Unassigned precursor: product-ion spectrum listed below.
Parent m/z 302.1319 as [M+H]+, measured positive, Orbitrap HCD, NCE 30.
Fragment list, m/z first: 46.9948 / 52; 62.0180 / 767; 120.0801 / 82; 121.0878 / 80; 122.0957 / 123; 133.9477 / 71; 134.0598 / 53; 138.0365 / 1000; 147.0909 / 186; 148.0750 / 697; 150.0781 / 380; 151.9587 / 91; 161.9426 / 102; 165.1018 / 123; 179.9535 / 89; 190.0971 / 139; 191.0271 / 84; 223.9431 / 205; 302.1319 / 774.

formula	C16H19N3OS
groups	amide, aniline nitrogen, benzene ring, thiophene
smiles	CCc1ccc(C=NNC(=O)c2cccc(N(C)C)c2)s1
